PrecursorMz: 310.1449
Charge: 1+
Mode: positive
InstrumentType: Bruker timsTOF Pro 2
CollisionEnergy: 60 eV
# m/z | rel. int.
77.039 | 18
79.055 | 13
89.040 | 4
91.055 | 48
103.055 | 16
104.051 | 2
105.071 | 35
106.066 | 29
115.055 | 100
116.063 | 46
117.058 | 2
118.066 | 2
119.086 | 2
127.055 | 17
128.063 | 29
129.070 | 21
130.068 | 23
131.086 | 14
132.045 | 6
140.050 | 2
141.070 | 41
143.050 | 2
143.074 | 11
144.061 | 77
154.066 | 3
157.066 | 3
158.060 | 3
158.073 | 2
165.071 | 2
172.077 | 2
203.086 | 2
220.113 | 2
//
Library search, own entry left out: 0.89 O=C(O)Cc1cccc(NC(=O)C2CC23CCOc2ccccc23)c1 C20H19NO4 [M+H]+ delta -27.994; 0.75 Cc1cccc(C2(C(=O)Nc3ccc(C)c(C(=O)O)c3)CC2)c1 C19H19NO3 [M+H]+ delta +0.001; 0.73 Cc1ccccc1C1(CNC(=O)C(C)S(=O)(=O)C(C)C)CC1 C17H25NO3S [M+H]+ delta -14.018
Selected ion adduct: [M+H]+
Theoretical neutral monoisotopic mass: 309.1365
Which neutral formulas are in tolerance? C19H19NO3 (+3.7 ppm), C9H17F6N5 (-3.9 ppm), C14H19F4NO2 (+7.9 ppm); 29 CHNOPSFCl formulas within 10 ppm
What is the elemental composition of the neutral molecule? C19H19NO3
Deduced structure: Cc1ccccc1C1CC1C(=O)Nc1cccc(CC(=O)O)c1
